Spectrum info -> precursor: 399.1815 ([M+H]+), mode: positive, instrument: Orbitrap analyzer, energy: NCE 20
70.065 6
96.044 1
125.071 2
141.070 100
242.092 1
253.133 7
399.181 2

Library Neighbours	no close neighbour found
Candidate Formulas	C24H22N4O2 (-0.1 ppm), C19H25F3N4S (-2.5 ppm), C13H24F6N4O3 (-2.6 ppm), C9H20F6N10O (+4.1 ppm), C19H30F4S2 (+4.3 ppm); 56 CHNOPSFCl formulas within 5 ppm
Formula	C24H22N4O2
Precursor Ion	C24H23N4O2+
Diagnostic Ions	70.065 = pyrrolinium (proline/pyrrolidine immonium)
Rdbe	16
Groups	urea; benzene ring; pyrrolidine
Name	N-[(naphthalen-1-yl)methyl]-3-(quinoxalin-2-yloxy)pyrrolidine-1-carboxamide
Smiles	N1(C(=O)NCc2cccc3ccccc23)CCC(Oc2cnc3ccccc3n2)C1
